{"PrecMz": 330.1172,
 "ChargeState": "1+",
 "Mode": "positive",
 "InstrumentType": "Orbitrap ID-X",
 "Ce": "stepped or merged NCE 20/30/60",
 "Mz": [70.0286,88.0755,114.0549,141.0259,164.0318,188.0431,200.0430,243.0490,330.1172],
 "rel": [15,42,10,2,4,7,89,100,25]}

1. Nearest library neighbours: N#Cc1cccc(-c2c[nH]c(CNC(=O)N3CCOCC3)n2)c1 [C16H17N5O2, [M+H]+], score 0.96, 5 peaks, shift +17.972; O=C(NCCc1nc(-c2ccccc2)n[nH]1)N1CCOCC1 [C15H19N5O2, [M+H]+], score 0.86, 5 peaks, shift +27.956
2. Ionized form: [M+H]+
3. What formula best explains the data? C13H14F3N5O2
4. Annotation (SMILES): O=C(NCc1nnc2cc(C(F)(F)F)ccn12)N1CCOCC1
